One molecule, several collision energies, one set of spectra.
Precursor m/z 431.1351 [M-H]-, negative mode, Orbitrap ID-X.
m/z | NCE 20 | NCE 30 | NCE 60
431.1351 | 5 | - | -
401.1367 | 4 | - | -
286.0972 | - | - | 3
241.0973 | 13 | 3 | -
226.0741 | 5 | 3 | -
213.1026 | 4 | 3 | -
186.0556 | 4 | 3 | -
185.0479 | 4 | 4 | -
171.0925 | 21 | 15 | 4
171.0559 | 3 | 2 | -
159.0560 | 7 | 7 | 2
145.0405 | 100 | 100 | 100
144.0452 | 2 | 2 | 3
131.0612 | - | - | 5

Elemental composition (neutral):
C23H20N4O5
Suggested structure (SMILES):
CC1(C)C(=O)N2c3ccccc3C3(CC(n4cnc5ccccc5c4=O)C(=O)O3)C2N1O
What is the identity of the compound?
Tryptoquivaline G
